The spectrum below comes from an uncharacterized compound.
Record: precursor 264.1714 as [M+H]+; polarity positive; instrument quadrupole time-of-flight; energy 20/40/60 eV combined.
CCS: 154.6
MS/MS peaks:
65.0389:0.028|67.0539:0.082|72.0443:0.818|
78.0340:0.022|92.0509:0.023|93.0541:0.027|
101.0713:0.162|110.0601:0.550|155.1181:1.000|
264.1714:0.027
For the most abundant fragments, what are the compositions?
155.1181 C8H15N2O+; 110.0601 C6H8NO+; 72.0443 C3H6NO+
Suggest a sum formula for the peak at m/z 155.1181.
C8H15N2O+
Formula:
C14H21N3O2
Annotated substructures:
urea; pyridine; piperidine
Canonical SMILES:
Cc1cccc(OC2CCN(C(=O)N(C)C)CC2)n1
